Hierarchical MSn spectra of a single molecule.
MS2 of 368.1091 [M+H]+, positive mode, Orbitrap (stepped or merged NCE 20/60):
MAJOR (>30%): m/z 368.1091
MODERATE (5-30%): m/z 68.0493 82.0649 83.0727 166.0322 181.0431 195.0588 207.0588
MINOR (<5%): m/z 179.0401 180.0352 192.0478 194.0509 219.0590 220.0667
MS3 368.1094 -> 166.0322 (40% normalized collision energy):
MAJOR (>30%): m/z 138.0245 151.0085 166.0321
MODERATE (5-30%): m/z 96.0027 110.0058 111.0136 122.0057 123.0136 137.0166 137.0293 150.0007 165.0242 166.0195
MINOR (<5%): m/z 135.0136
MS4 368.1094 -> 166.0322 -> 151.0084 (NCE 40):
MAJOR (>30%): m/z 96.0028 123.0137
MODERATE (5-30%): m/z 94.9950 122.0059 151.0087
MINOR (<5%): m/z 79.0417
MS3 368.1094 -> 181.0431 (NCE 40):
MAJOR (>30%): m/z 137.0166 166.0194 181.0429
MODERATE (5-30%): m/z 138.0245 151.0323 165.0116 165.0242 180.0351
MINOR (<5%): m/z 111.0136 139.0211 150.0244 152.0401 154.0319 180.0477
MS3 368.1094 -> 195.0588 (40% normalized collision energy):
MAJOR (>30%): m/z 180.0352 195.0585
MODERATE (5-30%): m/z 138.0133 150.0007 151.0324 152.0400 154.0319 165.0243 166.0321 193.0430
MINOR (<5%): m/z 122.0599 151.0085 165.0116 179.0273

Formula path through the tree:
C16H22N3O3S2+ -(C8H14N2O2S)-> C8H8NOS+ -(CH3)-> C7H5NOS+
C16H22N3O3S2+ -(C8H13NO2S)-> C8H9N2OS+
C16H22N3O3S2+ -(C7H11NO2S)-> C9H11N2OS+
Formula	C16H21N3O3S2
Smiles	COc1ccc2sc(N3CCCN(S(=O)(=O)C4CC4)CC3)nc2c1
